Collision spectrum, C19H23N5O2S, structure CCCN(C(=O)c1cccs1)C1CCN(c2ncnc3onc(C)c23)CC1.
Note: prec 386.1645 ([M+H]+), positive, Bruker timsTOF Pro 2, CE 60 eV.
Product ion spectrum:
   peak_mz          I
=====================
   104.050       32.4
   107.025       49.9
   110.991      100.0
   131.061       39.2
   159.056       46.5
   163.063       42.6
   186.067       77.1
   187.064       41.7
